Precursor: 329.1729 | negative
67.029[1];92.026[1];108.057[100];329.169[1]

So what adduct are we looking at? [M-H]-
Neutral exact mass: 330.1804
Possible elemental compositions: C16H30N2OS2 (+0.7 ppm), C16H22N6O2 (-0.7 ppm), C14H27N4O3P (-5.8 ppm), C14H29F2O4P (+9.2 ppm), C12H28ClFN4O3 (-9.8 ppm); 35 CHNOPSFCl formulas within 10 ppm
Based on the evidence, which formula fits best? C16H22N6O2
Which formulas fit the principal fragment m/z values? 108.057 C5H6N3-
Sum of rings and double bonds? 9
Structure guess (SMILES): Cc1nccc(NC(=O)NC2CCOC2c2c(C)nn(C)c2C)n1
Which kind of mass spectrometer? Bruker timsTOF Pro 2
Collision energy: 20/40/60 eV combined
CCS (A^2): 181.9
